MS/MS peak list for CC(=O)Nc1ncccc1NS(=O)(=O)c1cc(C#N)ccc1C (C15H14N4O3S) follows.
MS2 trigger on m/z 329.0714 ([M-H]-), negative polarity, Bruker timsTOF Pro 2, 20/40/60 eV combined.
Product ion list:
strong (>30%): 116.0509 [C8H6N-] 329.0717 [C15H13N4O3S-] 287.0612 [C13H11N4O2S-] 180.0127 [C8H6NO2S-]
Ion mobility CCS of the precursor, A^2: 171.2
